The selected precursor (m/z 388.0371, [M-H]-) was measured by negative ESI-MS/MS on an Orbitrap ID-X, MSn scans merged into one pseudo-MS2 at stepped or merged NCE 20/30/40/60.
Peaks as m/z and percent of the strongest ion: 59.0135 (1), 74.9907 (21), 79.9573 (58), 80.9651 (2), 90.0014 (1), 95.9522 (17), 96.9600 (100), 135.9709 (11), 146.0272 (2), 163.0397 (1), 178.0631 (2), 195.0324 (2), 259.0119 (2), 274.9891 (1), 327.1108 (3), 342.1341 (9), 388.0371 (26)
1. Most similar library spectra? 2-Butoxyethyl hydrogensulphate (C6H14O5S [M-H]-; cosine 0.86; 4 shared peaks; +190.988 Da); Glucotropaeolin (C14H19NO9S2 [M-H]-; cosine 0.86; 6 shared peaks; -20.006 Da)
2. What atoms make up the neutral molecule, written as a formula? C11H19NO10S2
3. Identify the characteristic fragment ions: 96.9600 = hydrogen sulfate; 79.9573 = SO3 radical anion
4. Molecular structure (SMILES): C(CC(O)C=C)(=NOS(=O)(=O)O)SC1OC(CO)C(O)C(O)C1O
5. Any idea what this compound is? Progoitrin
